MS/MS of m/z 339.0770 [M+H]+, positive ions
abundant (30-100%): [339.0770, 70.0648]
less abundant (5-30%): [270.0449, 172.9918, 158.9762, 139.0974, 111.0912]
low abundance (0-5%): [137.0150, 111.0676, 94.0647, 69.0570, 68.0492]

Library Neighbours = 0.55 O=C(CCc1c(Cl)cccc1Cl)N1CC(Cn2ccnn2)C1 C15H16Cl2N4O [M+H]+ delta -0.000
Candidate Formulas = C7H20Cl2N6O3S (+0.8 ppm), C15H16Cl2N4O (-1.2 ppm), C13H11F5N2O3 (+2.2 ppm), C13H20ClO6P (+3.3 ppm), C13H14F4N2O2S (-4.4 ppm); 56 CHNOPSFCl formulas within 5 ppm
Formula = C15H16Cl2N4O
Fragments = 270.0449 C13H14Cl2NO+, 172.9918 C8H7Cl2+, 158.9762 C7H5Cl2+, 139.0974 C6H11N4+, 70.0648 C4H8N+
Smiles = O=C(CCc1ccc(Cl)c(Cl)c1)N1CCC(n2ccnn2)C1
Instrument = Orbitrap ID-X
Collision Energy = merged NCE 20/30/60
